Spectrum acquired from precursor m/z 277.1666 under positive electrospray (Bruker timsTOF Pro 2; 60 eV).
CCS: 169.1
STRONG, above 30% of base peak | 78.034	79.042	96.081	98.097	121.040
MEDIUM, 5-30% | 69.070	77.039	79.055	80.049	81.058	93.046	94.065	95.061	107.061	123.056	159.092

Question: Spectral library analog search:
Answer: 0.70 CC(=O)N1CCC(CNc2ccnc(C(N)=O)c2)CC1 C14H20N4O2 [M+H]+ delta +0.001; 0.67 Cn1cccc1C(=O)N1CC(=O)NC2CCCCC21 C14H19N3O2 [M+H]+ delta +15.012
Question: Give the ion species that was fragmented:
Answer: [M+H]+
Question: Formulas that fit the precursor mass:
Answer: C14H20N4O2 (+2.5 ppm), C9H21ClN8 (+5.6 ppm), C9H20F4N4O (+7.2 ppm); 9 CHNOPSFCl formulas within 10 ppm
Question: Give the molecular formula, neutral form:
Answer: C14H20N4O2
Question: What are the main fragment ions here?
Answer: 123.056 C6H7N2O+; 121.040 C6H5N2O+; 98.097 C6H12N+; 96.081 C6H10N+; 81.058 C5H7N+; 80.049 C5H6N+; 79.042 C5H5N+; 78.034 C5H4N+
Question: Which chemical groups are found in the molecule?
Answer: amide, pyridine, piperidine
Question: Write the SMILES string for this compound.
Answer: CC(=O)N1CCC(CNc2ccncc2C(N)=O)CC1
